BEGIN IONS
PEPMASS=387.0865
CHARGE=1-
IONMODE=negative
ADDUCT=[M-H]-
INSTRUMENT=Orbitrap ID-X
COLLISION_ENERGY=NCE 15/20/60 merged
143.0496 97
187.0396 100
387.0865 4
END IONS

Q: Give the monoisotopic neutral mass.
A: 388.0947
Q: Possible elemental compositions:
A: C15H26ClFO4S2 (-1.9 ppm), C13H18Cl2N8O2 (+2.1 ppm), C23H16O6 (-2.3 ppm); 90 CHNOPSFCl formulas within 5 ppm
Q: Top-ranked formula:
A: C23H16O6
Q: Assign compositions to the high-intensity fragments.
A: 187.0396 C11H7O3-; 143.0496 C10H7O-
Q: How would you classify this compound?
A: Benzenoids > Naphthalenes > Naphthalenecarboxylic acids and derivatives
Q: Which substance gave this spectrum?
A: Pamoic acid
Q: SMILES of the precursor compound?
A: O=C(O)c1cc2ccccc2c(Cc2c(O)c(C(=O)O)cc3ccccc23)c1O
